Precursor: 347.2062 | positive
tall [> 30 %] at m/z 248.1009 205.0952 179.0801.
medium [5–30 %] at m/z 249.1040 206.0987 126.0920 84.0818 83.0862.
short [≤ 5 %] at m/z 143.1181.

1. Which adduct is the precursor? [M+H]+
2. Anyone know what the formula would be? C16H25F3N4O
3. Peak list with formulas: 248.1009 C10H13F3N3O+, 205.0952 C9H12F3N2+, 179.0801 C7H10F3N2+, 126.0920 C7H12NO+, 84.0818 C5H10N+
4. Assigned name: N-{1-[3,5-dimethyl-1-(2,2,2-trifluoroethyl)-1H-pyrazol-4-yl]ethyl}-2,2-dimethylpyrrolidine-1-carboxamide
5. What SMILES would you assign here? Cc1nn(CC(F)(F)F)c(C)c1C(C)NC(=O)N1CCCC1(C)C
6. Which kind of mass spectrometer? Bruker timsTOF Pro 2
7. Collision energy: 40 eV
8. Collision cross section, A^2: 180.1
